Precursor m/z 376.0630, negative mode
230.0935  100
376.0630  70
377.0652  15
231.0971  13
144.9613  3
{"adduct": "[M-H]-", "formula": "C18H17Cl2N3O2", "fragments": "230.0935 C12H12N3O2-, 144.9613 C6H3Cl2-", "rdbe": "11", "smiles": "NC(=O)c1ccc(N2CCCC2)c(NC(=O)c2cc(Cl)ccc2Cl)c1", "instrument": "Bruker timsTOF Pro 2", "collision_energy": "20 eV", "ccs": "189.3"}
